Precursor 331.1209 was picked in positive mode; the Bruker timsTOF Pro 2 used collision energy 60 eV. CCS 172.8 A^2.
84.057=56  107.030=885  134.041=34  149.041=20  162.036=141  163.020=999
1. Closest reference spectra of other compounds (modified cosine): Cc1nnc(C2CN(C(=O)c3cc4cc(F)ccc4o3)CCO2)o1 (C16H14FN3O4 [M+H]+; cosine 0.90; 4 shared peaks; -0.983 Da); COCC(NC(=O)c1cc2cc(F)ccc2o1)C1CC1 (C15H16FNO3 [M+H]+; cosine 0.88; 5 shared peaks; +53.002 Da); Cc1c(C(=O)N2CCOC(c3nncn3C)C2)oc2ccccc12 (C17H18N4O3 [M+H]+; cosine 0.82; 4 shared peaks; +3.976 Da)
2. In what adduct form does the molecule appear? [M+H]+
3. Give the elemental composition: C16H15FN4O3
4. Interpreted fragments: 163.020 C9H4FO2+; 162.036 C9H5FNO+; 134.041 C8H5FN+; 107.030 C7H4F+; 84.057 C3H6N3+
5. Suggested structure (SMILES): Cn1cnnc1C1CN(C(=O)c2cc3cc(F)ccc3o2)CCO1
